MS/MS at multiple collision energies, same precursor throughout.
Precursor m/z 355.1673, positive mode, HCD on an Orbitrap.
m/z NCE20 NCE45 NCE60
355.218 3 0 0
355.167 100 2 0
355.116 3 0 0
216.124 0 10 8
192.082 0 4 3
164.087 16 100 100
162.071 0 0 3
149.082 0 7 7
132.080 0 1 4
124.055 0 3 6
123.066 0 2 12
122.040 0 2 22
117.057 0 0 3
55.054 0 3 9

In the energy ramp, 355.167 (C18H20FN6O+) starts as the base peak and 164.087 (C10H11FN+) ends as it.
Question: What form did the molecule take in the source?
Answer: [M+H]+
Question: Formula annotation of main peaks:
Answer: 216.124 C11H14N5+, 164.087 C10H11FN+, 122.040 C7H5FN+
Question: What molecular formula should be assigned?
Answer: C18H19FN6O
Question: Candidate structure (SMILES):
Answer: CCc1cc(NC2CCCN(c3ccccc3F)C2=O)n2ncnc2n1
